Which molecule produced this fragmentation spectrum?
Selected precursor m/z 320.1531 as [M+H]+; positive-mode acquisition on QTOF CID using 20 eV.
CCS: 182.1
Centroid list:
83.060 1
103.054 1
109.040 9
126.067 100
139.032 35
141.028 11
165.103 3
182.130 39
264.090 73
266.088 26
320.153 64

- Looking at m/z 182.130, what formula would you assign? C9H16N3O+
- Losses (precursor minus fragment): C4H8 (butene) to 264.090
- Which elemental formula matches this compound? C17H22ClN3O
- SMILES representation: n1(C(C)(C)C)ncc(C(=O)NC(C)c2cccc(Cl)c2)c1C
